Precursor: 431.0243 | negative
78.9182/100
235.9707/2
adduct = [M-H]-
neutral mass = 432.0321
formula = C19H17BrN2O5
precursor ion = C19H16BrN2O5-
fragments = 78.9182 Br-
smiles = COC(=O)N1CCc2ccc(Br)cc2C1C(=O)Nc1ccc2c(c1)OCO2
instrument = Orbitrap ID-X
collision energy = 60% (normalized)
